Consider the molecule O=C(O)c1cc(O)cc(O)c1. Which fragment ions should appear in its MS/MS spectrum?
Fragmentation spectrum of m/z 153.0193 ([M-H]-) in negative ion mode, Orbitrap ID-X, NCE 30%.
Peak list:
**strong** 109.0290 [C6H5O2-]
**medium** 41.0029 65.0392 [C5H5-] 67.0185
